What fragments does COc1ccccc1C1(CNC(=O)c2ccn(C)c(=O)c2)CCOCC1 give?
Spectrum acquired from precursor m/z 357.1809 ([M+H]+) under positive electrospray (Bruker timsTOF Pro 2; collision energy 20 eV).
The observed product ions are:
+, ≤ 5 %: 121.0653 [C8H9O+] / 136.0394 [C7H6NO2+] / 165.0663 [C8H9N2O2+] / 175.1121 [C12H15O+] / 231.1130 [C13H15N2O2+]
++, 5–30 %: 97.0649 [C6H9O+] / 187.1121 [C13H15O+] / 205.1227 [C13H17O2+] / 219.1134 [C12H15N2O2+] / 249.1241 [C13H17N2O3+]
+++, > 30 %: 153.0663 [C7H9N2O2+] / 357.1812 [C20H25N2O4+]
Ion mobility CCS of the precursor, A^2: 188.0
